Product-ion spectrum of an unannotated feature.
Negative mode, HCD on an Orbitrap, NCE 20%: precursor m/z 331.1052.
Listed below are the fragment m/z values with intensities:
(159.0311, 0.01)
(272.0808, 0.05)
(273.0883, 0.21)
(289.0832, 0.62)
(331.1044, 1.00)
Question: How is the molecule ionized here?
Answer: [M-H]-
Question: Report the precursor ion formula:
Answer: C16H11N8O-
Question: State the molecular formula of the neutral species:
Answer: C16H12N8O
Question: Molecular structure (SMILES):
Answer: n1(-c2ccc3nc(C)[nH]c3c2)c(-c2nonc2N)nc2cnccc21
